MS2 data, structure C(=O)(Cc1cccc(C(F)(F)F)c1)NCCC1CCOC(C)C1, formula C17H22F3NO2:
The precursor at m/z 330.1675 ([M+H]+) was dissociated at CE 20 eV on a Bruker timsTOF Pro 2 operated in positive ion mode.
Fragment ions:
109.1018 (100);
204.0636 (53);
330.1680 (39);
312.1582 (24);
300.1578 (16);
126.1285 (15);
144.1386 (11);
216.0637 (8);
127.1123 (6);
159.0427 (5);
184.0573 (5);
67.0551 (5);
230.0792 (5);
81.0713 (3);
97.1019 (2)
